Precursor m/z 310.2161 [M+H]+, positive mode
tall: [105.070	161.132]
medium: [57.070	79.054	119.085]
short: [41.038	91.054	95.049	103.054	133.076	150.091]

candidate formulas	C13H31N3O3S (+0.7 ppm), C21H27NO (-1.4 ppm), C14H24FN7 (+3.6 ppm); 6 CHNOPSFCl formulas within 5 ppm
formula	C21H27NO
fragments	161.132 C12H17+, 119.085 C9H11+, 105.070 C8H9+, 79.054 C6H7+, 57.070 C4H9+
smiles	CC(C)Cc1ccc(C(C)C(=O)NC(C)c2ccccc2)cc1
instrument	Orbitrap ID-X
collision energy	NCE 60%
